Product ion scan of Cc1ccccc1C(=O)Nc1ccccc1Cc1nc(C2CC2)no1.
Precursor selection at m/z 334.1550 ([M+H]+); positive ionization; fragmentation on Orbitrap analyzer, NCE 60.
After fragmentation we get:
91.0538:51 107.0487:3 109.0644:18 119.0487:100
